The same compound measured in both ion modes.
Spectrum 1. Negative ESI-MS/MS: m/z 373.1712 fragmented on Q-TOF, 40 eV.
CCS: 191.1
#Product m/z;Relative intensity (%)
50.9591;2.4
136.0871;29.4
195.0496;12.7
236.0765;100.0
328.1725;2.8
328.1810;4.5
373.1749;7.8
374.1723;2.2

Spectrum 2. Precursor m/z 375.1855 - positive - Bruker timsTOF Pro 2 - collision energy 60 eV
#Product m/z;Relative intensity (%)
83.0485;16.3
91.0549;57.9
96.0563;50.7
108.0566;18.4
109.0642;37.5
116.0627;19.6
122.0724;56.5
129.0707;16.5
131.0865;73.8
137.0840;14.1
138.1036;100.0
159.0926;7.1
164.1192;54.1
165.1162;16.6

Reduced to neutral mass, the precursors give 374.1785 from 373.1712 as [M-H]-, 374.1782 from 375.1855 as [M+H]+.
1. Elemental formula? C19H26N4O2S
2. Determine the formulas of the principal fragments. from the [M+H]+ precursor, 164.1192 C9H14N3+, 138.1036 C7H12N3+, 131.0865 C10H11+, 122.0724 C6H8N3+, 91.0549 C7H7+
3. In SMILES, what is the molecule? CC(NS(=O)(=O)c1ccc2c(c1)CCCC2)c1nnc2n1CCCCC2
